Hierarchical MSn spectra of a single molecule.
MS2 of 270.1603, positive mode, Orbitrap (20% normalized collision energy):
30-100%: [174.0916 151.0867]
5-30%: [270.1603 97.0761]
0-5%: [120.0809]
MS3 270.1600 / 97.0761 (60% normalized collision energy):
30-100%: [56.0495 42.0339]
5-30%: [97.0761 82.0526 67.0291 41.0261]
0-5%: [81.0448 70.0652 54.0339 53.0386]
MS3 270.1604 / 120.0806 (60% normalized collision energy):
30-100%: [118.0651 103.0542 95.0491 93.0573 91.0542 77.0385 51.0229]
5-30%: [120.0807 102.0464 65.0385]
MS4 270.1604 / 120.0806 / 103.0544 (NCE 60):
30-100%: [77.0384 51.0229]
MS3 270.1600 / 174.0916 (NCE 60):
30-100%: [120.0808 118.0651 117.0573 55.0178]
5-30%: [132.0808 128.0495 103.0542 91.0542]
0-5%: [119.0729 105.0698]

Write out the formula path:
C16H20N3O+, minus C11H11NO gives C5H9N2+
C16H20N3O+, minus C8H10N2O gives C8H10N+, minus H3N gives C8H7+
C16H20N3O+, minus C5H8N2 gives C11H12NO+
Adduct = [M+H]+
Formula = C16H19N3O
Smiles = Cc1cc(C)n(CCC(=O)N2CCc3ccccc32)n1
